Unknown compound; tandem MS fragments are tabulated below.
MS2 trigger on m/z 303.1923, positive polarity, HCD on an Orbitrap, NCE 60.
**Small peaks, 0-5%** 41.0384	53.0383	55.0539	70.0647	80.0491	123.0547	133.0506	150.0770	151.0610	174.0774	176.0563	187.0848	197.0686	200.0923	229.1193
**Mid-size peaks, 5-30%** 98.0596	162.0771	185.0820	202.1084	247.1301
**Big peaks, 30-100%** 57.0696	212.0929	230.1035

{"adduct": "[M+H]+", "neutral_mass": "302.1855", "neutral_losses": "C4H8 (butene) to 247.1301", "diagnostic_ions": "70.0647 = pyrrolinium (proline/pyrrolidine immonium), 57.0696 = butyl cation", "formula": "C15H22N6O", "rdbe": "8", "smiles": "Cn1ncc2c(N3CCC(C(=O)NC(C)(C)C)C3)ncnc21"}
